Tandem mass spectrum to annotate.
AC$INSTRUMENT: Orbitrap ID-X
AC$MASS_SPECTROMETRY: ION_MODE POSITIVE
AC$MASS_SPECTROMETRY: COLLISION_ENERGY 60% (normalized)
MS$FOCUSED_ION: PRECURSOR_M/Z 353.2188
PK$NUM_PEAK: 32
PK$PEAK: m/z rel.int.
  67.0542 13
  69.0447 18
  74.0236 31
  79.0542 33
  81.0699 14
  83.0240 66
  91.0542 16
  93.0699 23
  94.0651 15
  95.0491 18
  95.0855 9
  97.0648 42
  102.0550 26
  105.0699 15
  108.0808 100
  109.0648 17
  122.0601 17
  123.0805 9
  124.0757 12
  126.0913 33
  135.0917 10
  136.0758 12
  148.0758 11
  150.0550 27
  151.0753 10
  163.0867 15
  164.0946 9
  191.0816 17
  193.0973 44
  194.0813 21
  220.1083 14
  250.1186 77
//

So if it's [M+H]+, the molecule itself is 353.2188 - 1.0073 = 352.2115 Da.
Exam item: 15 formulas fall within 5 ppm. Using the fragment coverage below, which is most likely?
C10H28N10O2S -0.6 ppm, 60%
C17H28N4O4 +1.3 ppm, 100%
C15H30F2N4OS +1.9 ppm, 65%
C12H29ClN8O2 +3.8 ppm, 36%
C11H29N8O3P +4.3 ppm, 71%
Top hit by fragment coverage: C17H28N4O4 [+1.3 ppm, RDBE 6]
Annotated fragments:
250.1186 C12H16N3O3+, loss of C5H13NO
193.0973 C10H13N2O2+, loss of C7H16N2O2
108.0808 C7H10N+, loss of C10H19N3O4
97.0648 C6H9O+, loss of C11H20N4O3
83.0240 C3H3N2O+, loss of C14H26N2O3
Which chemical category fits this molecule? Pyrrolidines
The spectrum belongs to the C17H28N4O4 compound C12(CCOCC1)CN(C(=O)NCCCOCC)CC2c1nc(C)no1.
